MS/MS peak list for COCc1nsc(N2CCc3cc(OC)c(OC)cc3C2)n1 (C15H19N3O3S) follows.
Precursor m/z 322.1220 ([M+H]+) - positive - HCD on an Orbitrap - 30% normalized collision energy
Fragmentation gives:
131.0272 2%
171.0552 2%
190.0864 4%
191.0939 100%
192.1017 30%
250.0769 18%
290.0957 5%
322.1219 9%
